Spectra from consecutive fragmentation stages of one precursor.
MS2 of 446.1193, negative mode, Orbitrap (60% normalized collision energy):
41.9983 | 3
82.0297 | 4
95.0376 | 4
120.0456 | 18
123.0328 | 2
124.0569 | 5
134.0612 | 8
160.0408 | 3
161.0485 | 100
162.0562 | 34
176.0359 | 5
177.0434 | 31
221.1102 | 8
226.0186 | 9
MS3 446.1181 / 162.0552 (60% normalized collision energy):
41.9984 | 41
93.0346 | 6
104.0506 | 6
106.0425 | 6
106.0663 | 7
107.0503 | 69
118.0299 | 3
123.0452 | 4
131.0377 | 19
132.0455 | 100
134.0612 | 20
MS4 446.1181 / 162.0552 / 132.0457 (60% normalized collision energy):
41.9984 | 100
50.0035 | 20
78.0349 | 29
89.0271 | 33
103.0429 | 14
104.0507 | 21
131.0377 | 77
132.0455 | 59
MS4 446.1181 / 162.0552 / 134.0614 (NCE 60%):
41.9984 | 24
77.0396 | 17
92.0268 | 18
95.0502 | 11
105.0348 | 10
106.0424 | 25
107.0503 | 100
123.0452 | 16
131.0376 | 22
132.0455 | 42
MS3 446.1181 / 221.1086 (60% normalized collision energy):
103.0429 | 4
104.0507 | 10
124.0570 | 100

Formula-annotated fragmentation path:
C21H21FN3O5S-, minus C12H13FN2O3S gives C9H8NO2-, minus CH2O gives C8H6NO-
C21H21FN3O5S-, minus C12H13FN2O3S gives C9H8NO2-, minus CO gives C8H8NO-
ADDUCT: [M-H]-
FORMULA: C21H22FN3O5S
SMILES: Cc1ccc(NC(=O)C2CCCN2S(=O)(=O)c2cc3c(cc2C)NC(=O)CO3)cc1F
